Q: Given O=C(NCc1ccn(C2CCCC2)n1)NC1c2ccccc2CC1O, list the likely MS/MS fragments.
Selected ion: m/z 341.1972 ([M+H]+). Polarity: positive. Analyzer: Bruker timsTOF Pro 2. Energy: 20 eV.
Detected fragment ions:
{"data": [[133.0655,212,"C9H9O+"],[149.1080,999,"C9H13N2+"],[150.0918,97,"C9H12NO+"],[166.1345,556,"C9H16N3+"],[192.1137,121,"C10H14N3O+"],[209.1406,153,"C10H17N4O+"],[323.1873,83,"C19H23N4O+"],[341.1982,97,"C19H25N4O2+"]]}
CCS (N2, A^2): 185.4
